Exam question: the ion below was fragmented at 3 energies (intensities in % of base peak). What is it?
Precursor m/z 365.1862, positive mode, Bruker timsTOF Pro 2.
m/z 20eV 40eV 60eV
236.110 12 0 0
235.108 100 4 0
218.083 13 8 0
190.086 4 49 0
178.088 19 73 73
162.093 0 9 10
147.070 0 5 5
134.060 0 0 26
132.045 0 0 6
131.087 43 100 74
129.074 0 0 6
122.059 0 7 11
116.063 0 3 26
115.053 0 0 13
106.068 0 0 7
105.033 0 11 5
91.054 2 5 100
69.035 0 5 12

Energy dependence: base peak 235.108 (C12H15N2O3+) at low CE -> 91.054 (C7H7+) at high CE.
- Precursor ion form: [M+H]+
- Key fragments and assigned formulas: 235.108 C12H15N2O3+; 218.083 C12H12NO3+; 190.086 C11H12NO2+; 178.088 C10H12NO2+; 162.093 C10H12NO+; 134.060 C8H8NO+; 131.087 C10H11+; 122.059 C7H8NO+
- Molecular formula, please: C22H24N2O3
- SMILES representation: O=C(COc1cccc(N2CCCC2=O)c1)NC1CCCc2ccccc21
- Putative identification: 2-[3-(2-oxopyrrolidin-1-yl)phenoxy]-N-(1,2,3,4-tetrahydronaphthalen-1-yl)acetamide
